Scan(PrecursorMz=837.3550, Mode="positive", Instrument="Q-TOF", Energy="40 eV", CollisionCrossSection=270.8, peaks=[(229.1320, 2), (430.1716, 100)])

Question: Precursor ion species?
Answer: [2M+Na]+
Question: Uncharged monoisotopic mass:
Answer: 407.1821
Question: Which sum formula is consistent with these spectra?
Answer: C21H24F3N3O2
